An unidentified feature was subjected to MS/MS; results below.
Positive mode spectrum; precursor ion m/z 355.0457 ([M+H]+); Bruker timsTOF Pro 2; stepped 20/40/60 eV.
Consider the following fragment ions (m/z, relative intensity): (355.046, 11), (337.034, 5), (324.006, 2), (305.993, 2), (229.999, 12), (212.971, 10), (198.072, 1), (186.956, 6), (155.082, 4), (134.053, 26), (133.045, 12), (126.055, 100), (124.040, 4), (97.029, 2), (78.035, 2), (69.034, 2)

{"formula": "C15H16BrFN2O2", "smiles": "CNC(=O)C1(C(=O)NC2CC2c2ccc(Br)c(F)c2)CC1", "name": "N1-[(1R,2S)-2-(4-bromo-3-fluorophenyl)cyclopropyl]-N'1-methylcyclopropane-1,1-dicarboxamide"}
